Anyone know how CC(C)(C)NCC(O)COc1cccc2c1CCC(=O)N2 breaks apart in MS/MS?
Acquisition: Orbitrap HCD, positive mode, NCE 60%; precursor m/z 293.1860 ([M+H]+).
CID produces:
<mz>55.018 56.049 57.070 74.060 122.059 134.060 148.075 160.075 164.070 174.091 190.086 202.086</mz>
<relInt>38 100 73 89 61 16 19 41 40 36 20 20</relInt>
<assignment>"C3H3O+" "C3H6N+" "C4H9+" "C3H8NO+" "C7H8NO+" "C8H8NO+" "C9H10NO+" "C10H10NO+" "C9H10NO2+" "C11H12NO+" "C11H12NO2+" "C12H12NO2+"</assignment>
